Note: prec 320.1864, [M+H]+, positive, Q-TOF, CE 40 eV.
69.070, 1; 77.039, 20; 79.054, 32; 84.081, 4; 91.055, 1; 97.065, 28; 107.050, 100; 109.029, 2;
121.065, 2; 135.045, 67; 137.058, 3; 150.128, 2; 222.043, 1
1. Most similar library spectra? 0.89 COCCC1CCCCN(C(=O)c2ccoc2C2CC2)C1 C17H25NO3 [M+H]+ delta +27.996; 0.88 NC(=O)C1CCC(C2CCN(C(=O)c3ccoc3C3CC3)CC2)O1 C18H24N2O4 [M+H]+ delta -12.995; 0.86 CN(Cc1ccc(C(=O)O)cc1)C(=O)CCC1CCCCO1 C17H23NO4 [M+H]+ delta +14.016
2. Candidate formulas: C11H22F5N5 (-1.3 ppm), C18H25NO4 (+2.4 ppm), C13H25F4NO3 (+6.5 ppm), C9H24F3N7S (+7.9 ppm), C15H29NO4S (-8.2 ppm); 19 CHNOPSFCl formulas within 10 ppm
3. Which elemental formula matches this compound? C18H25NO4
4. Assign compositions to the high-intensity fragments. 135.045 C8H7O2+; 107.050 C7H7O+; 97.065 C6H9O+; 84.081 C5H10N+; 79.054 C6H7+; 77.039 C6H5+
5. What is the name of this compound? 4-(2-cyclopropylfuran-3-carbonyl)-2,2-dimethyl-1,8-dioxa-4-azaspiro[5.5]undecane
6. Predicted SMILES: c1(C2CC2)occc1C(=O)N1CC(C)(C)OC2(CCCOC2)C1
